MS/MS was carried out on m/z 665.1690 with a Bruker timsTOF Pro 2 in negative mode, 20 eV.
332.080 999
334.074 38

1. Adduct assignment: [2M-H]-
2. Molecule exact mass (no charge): 333.0880
3. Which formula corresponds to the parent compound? C16H16ClN3O3
